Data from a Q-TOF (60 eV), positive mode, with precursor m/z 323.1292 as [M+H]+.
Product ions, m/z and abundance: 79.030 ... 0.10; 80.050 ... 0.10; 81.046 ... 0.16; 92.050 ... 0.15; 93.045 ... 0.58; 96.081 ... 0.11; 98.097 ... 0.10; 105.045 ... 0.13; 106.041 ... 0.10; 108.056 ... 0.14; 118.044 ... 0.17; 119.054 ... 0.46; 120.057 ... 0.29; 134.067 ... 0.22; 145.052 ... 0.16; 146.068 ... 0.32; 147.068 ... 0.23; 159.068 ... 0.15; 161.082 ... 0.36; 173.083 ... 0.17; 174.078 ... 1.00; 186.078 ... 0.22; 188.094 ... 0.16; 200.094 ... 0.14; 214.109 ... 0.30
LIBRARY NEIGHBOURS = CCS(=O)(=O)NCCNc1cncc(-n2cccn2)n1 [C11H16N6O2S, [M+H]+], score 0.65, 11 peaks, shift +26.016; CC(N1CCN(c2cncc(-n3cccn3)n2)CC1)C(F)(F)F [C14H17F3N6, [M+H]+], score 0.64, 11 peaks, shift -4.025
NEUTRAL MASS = 322.1212
FORMULA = C13H18N6O2S
SMILES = NS(=O)(=O)CC1CCN(c2cncc(-n3cccn3)n2)CC1
NAME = {1-[6-(1H-pyrazol-1-yl)pyrazin-2-yl]piperidin-4-yl}methanesulfonamide
